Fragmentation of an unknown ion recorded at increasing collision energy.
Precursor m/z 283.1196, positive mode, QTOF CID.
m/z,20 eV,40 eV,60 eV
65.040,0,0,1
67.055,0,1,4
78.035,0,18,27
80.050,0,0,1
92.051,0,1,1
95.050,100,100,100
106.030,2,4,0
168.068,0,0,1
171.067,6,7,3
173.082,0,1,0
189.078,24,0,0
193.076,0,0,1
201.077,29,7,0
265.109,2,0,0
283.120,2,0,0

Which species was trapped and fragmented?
[M+H]+
Which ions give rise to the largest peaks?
201.077 C10H9N4O+; 189.078 C9H9N4O+; 95.050 C6H7O+; 78.035 C5H4N+
What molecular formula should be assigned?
C15H14N4O2
Can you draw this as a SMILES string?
c1(C)ccc(Cn2nccc2NC(=O)c2ccccn2)o1
